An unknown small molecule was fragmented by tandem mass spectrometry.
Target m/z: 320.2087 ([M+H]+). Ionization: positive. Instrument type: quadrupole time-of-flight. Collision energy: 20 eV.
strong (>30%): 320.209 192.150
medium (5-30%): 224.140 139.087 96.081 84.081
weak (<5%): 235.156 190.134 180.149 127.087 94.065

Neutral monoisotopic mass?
319.2008
Q: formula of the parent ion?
C16H26N5O2+
What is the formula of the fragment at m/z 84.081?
C5H10N+
What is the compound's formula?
C16H25N5O2
Number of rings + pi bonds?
7
Translate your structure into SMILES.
COCCc1noc(CN2CCCC2Cn2nc(C)cc2C)n1
